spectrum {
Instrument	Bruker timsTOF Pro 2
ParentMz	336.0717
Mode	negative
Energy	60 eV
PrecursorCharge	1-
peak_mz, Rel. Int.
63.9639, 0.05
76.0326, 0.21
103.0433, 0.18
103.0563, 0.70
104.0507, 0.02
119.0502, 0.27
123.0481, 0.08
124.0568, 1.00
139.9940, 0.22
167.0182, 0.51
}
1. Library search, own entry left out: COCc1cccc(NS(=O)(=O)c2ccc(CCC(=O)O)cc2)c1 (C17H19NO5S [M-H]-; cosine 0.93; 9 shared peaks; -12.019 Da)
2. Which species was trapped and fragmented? [M-H]-
3. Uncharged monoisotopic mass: 337.0784
4. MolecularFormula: C16H16FNO4S
5. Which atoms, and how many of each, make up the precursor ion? C16H15FNO4S-
6. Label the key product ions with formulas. 139.9940 C6H4O2S-; 124.0568 C7H7FN-; 119.0502 C8H7O-; 103.0433 C7H5N-; 63.9639 O2S-
7. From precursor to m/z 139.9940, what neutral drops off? C10H11FNO2
8. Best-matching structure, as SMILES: Cc1ccc(F)c(NS(=O)(=O)c2ccc(CCC(=O)O)cc2)c1
